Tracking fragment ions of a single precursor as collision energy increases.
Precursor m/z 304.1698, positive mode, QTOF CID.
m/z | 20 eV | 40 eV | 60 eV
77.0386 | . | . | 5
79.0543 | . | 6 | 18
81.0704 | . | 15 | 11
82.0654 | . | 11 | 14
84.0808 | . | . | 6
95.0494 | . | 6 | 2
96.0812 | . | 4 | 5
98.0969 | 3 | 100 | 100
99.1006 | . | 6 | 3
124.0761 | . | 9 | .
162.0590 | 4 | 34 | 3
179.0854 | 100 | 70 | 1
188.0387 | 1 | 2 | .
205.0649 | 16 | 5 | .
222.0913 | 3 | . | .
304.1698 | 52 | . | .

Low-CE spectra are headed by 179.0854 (C6H15N2O2S+); high-CE spectra are headed by 98.0969 (C6H12N+).
Which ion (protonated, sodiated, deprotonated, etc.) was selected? [M+H]+
Proposed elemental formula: C13H25N3O3S
Annotated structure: N1(C(=O)NC2CCC(C)C2)CCC(CS(N)(=O)=O)CC1
Compound: N-(3-methylcyclopentyl)-4-(sulfamoylmethyl)piperidine-1-carboxamide
